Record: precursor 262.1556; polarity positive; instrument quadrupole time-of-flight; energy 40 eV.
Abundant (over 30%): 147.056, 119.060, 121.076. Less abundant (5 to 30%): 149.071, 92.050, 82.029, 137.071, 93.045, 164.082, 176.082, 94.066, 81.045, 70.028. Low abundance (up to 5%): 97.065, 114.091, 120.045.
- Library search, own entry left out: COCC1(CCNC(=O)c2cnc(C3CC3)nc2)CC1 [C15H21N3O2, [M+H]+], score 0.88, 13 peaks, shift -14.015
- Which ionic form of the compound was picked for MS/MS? [M+H]+
- From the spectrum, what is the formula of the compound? C14H19N3O2
- What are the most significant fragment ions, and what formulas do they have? 147.056 C8H7N2O+, 121.076 C7H9N2+, 119.060 C7H7N2+
- Putative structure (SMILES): O=C(NCC1CCCOC1)c1cnc(C2CC2)nc1
